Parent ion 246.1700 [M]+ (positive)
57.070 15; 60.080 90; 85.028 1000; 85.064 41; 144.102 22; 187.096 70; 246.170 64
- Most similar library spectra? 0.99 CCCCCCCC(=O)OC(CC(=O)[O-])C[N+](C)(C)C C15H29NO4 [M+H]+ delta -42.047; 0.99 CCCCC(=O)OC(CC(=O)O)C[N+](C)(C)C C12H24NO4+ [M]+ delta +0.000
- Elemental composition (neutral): C12H24NO4+
- Chemical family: Organic nitrogen compounds > Organonitrogen compounds > Quaternary ammonium salts
- Structural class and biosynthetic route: Fatty acids; Fatty esters; Fatty acyl carnitines
- SMILES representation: C[N+](C)(C)CC(CC(=O)O)OC(=O)CC(C)C
- State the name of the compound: isovaleryl-l-carnitine
- Which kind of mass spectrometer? Orbitrap ID-X
- Energy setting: 30% (normalized)
